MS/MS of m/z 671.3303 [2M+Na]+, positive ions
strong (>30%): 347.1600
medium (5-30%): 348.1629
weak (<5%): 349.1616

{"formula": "C17H20N6O", "fragments": "347.1600 C17H20N6NaO+", "instrument": "Bruker timsTOF Pro 2", "collision_energy": "40 eV", "ccs": "273.2"}
